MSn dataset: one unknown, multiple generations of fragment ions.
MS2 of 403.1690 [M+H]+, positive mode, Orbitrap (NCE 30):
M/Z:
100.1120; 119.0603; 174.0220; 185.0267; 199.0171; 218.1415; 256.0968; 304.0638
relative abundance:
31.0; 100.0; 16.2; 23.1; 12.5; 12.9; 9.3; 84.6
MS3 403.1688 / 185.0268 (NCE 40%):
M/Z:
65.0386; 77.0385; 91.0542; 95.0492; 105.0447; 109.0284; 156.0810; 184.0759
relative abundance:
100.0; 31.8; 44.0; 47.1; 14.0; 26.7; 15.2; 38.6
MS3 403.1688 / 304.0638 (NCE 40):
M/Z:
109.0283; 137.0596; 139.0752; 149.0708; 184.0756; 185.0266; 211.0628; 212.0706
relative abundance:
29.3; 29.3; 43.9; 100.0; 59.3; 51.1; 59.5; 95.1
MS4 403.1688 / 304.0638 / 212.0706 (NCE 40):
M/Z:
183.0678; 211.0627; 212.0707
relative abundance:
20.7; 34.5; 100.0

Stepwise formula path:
C21H27N2O4S+, minus C13H18N2O gives C8H9O3S+
C21H27N2O4S+, minus C6H13N gives C15H14NO4S+
1. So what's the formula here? C21H26N2O4S
2. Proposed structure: CCOc1ccc(S(=O)(=O)Nc2ccccc2C(=O)NC2CCCCC2)cc1
